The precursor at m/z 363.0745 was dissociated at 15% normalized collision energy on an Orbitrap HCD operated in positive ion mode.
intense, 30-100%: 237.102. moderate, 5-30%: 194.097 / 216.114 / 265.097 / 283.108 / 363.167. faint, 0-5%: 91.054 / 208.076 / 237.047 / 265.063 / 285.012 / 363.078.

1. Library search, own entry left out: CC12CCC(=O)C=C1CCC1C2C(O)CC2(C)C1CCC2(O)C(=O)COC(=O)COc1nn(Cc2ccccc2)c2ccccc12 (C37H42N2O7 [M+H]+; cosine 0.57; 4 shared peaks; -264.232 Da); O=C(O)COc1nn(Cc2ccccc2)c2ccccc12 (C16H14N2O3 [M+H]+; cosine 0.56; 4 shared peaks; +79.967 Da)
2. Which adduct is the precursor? [M+H]+
3. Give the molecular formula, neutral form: C16H15N2O6P
4. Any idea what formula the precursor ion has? C16H16N2O6P+
5. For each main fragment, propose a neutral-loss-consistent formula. 283.108 C16H15N2O3+; 237.102 C15H13N2O+; 194.097 C14H12N+
6. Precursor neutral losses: HO3P (metaphosphoric acid) to 283.108
7. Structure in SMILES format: O=C1NC(c2ccccc2)(c2ccccc2)C(=O)N1COP(=O)(O)O
8. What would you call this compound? Fosphenytoin
